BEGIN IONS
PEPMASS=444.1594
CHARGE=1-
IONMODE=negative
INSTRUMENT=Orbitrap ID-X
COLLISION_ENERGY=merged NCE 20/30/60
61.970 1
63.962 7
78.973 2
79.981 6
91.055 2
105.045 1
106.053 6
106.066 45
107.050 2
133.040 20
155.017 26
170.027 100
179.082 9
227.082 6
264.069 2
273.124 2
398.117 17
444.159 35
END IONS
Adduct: [M-H]-
Candidate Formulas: C17H28ClN7O3S (+0.9 ppm), C22H27N3O5S (-1.0 ppm), C19H29Cl2N5O3 (+4.3 ppm), C24H29Cl2N3O (-4.7 ppm); 98 CHNOPSFCl formulas within 5 ppm
Formula: C22H27N3O5S
Smiles: CCOC(=O)Nc1ccc(NC(=O)C2CCN(S(=O)(=O)c3ccc(C)cc3)CC2)cc1
